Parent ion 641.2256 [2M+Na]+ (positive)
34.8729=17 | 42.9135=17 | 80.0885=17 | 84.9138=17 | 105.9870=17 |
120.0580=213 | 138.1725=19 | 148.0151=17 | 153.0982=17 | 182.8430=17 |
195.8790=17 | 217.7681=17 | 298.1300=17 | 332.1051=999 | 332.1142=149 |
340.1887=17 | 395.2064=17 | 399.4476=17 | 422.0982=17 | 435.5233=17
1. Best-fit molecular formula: C13H18F3NO4
2. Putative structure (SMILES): FC(F)(F)C1(C(=O)O)CCN(C(=O)CCC2CCCO2)C1
3. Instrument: Bruker timsTOF Pro 2
4. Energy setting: 60 eV
5. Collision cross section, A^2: 224.8
